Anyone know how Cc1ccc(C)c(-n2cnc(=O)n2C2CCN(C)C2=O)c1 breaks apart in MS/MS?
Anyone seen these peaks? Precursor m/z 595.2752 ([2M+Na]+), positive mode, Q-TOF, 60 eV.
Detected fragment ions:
strong (>30%): 309.132 212.080
medium (5-30%): 121.050
weak (<5%): 190.099
